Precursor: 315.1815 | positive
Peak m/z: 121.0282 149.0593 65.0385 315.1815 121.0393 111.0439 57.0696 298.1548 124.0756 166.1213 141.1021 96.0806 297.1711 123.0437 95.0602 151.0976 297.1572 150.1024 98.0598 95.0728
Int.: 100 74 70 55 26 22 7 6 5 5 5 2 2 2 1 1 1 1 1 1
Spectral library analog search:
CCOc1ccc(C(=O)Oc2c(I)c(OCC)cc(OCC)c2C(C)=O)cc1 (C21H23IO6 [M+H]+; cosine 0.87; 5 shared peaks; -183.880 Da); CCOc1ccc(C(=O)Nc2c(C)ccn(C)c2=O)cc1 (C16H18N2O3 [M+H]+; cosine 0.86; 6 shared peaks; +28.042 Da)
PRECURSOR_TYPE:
[M+H]+
Q: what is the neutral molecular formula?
C17H22N4O2
Losses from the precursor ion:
H3N (ammonia) to 298.1548
SMILES:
CCOc1ccc(C(=O)NCc2cc(C)nc(N(C)C)n2)cc1
Instrument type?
Orbitrap ID-X, MSn scans merged into one pseudo-MS2
CE:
NCE 20/30/40/60 merged
